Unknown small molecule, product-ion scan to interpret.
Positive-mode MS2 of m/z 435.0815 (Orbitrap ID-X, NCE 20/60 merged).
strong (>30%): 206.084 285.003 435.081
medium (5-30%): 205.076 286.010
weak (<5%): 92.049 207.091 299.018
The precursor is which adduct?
[M+H]+
Formula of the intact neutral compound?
C22H19BrN4O
Can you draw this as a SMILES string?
O=C(CCc1c(-c2ccc(Br)cc2)nc2ccccn12)NCc1cccnc1
State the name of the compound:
3-[2-(4-BROMOPHENYL)IMIDAZO[1,2-A]PYRIDIN-3-YL]-N-[(PYRIDIN-3-YL)METHYL]PROPANAMIDE
